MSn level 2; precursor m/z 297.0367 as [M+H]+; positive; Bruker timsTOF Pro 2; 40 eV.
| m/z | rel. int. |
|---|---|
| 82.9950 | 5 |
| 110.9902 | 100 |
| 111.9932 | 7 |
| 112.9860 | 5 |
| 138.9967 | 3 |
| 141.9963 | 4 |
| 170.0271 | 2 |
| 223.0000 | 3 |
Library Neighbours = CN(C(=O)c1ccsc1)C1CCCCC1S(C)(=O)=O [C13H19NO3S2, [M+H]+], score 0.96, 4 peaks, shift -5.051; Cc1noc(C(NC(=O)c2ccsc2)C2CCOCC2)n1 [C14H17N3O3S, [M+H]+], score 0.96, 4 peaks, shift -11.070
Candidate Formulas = C12H9F5OS (0.0 ppm), C12H12N2O3S2 (+1.7 ppm), C12H7ClF2N4O (+6.0 ppm), C11H7F2N4O2P (+6.6 ppm); 74 CHNOPSFCl formulas within 10 ppm
Formula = C12H12N2O3S2
Precursor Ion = C12H13N2O3S2+
Fragments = 141.9963 C5H4NO2S+, 110.9902 C5H3OS+, 82.9950 C4H3S+
Rdbe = 8
Smiles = CCOC(=O)c1csc(CNC(=O)c2ccsc2)n1
